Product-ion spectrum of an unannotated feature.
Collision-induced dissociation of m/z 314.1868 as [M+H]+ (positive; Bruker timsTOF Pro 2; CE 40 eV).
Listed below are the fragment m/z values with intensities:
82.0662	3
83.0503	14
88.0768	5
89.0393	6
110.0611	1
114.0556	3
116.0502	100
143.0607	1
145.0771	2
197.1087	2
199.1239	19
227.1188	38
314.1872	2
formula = C18H23N3O2
smiles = CC1CN(Cc2ccc(C#N)cc2)CC1C(=O)N1CCOCC1
name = 4-{[(3S,4S)-3-methyl-4-(morpholine-4-carbonyl)pyrrolidin-1-yl]methyl}benzonitrile
